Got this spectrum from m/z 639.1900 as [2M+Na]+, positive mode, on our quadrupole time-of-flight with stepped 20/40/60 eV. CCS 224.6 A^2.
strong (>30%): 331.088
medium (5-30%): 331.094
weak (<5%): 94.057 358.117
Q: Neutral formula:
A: C14H16N2O6
Q: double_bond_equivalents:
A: 8
